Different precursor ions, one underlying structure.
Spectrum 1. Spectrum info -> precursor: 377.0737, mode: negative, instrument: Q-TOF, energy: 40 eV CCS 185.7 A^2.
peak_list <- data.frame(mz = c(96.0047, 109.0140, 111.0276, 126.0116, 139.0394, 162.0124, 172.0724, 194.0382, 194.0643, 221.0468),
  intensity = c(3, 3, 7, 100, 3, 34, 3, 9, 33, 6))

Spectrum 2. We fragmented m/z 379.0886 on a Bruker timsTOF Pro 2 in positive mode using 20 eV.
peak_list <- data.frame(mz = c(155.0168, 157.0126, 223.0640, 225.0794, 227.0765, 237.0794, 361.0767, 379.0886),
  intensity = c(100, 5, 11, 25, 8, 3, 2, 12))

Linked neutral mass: 378.0810 from 377.0737 as [M-H]-; 378.0813 from 379.0886 as [M+H]+
Which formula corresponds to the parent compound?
C18H19ClN2O3S
Give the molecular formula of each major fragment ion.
from the [M-H]- precursor, 194.0643 C10H12NOS-, 194.0382 C10H9ClNO-, 162.0124 C9H5ClN-, 126.0116 C6H5ClN-, 111.0276 C6H7S-
In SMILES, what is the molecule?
Cc1sc(C(=O)O)cc1CN(C)C1CCN(c2ccccc2Cl)C1=O
